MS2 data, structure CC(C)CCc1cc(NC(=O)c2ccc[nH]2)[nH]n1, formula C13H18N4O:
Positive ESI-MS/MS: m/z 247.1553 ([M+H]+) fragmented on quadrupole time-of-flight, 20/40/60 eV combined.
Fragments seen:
**Strong, over 30%** 154.134 [C8H16N3+] 180.114 [C9H14N3O+]
**Medium, 5 to 30%** 84.056 [C3H6N3+] 94.029 [C5H4NO+] 97.064 110.035 [C4H4N3O+] 229.145 [C13H17N4+] 247.156 [C13H19N4O+]
Ion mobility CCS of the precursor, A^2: 164.4
